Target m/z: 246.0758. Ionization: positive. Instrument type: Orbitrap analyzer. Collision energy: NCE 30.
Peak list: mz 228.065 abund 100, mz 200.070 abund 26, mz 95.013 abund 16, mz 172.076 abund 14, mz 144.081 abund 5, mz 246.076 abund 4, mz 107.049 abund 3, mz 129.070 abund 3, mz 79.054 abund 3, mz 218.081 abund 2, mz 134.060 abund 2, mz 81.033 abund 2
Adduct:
[M+H]+
Monoisotopic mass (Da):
245.0688
What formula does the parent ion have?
C13H12NO4+
Annotate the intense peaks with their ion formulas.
228.065 C13H10NO3+, 200.070 C12H10NO2+, 95.013 C5H3O2+
m/z 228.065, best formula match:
C13H10NO3+
Empirical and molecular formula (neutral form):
C13H11NO4
What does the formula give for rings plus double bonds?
9
Detected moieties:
carboxylic acid, amide, benzene ring, furan
Candidate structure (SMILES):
Cc1ccc(C(=O)O)cc1NC(=O)c1ccco1
